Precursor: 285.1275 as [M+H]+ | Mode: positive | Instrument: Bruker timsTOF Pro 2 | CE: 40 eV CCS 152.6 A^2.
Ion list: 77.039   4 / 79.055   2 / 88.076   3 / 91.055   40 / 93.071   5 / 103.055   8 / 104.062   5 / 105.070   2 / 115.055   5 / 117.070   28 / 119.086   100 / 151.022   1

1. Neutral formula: C13H20N2O3S
2. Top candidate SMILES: Cc1ccccc1CCNS(=O)(=O)N1CCOCC1
